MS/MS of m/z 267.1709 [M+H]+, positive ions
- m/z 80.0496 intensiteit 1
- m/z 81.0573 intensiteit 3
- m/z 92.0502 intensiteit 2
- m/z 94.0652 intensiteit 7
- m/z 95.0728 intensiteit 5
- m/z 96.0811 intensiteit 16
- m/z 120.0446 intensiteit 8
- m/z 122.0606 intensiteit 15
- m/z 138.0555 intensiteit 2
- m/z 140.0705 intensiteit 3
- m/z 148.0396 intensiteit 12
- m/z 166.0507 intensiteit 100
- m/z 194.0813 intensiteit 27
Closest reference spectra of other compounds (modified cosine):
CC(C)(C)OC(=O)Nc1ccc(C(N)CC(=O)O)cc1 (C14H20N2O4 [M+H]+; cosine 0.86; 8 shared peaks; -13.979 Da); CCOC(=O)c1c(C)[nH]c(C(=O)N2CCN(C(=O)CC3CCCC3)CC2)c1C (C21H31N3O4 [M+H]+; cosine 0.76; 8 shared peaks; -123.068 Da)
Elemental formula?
C14H22N2O3
Peak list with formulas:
194.0813 C10H12NO3+, 166.0507 C8H8NO3+, 148.0396 C8H6NO2+, 122.0606 C7H8NO+, 96.0811 C6H10N+
Predicted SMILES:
CCOC(=O)c1c(C)[nH]c(C(=O)NC(C)(C)C)c1C
Compound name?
ethyl 5-(tert-butylcarbamoyl)-2,4-dimethyl-1H-pyrrole-3-carboxylate
Instrument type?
Bruker timsTOF Pro 2
Which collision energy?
40 eV
CCS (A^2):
165.5
